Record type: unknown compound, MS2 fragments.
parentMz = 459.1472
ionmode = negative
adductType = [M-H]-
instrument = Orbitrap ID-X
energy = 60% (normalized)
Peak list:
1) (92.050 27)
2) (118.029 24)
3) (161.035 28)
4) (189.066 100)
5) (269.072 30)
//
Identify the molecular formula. C25H21FN4O4
Structure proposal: CCn1c(=O)[nH]c2cc(C(=O)Nc3ccc(C(=O)NCc4ccc(F)cc4)cc3)ccc2c1=O
